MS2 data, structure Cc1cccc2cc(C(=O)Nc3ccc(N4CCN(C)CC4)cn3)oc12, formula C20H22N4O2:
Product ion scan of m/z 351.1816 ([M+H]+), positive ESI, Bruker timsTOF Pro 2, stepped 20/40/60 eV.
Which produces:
peak_mz, relative abundance, Ion
103.0550, 13, C8H7+
119.0613, 8, C7H7N2+
133.0733, 8, 
148.0878, 13, C8H10N3+
159.0450, 37, C10H7O2+
176.1189, 9, C10H14N3+
333.1707, 12, C20H21N4O+
351.1825, 100, C20H23N4O2+
